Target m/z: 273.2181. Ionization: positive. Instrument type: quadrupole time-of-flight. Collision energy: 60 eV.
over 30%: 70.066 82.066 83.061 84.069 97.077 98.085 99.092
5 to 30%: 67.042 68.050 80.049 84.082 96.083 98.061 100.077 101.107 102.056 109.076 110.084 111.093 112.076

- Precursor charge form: [M+H]+
- Give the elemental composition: C14H28N2O3
- What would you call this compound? 2-ethoxy-1-[4-(2-hydroxy-3,3-dimethylbutyl)piperazin-1-yl]ethan-1-one
- Candidate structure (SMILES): CCOCC(=O)N1CCN(CC(O)C(C)(C)C)CC1
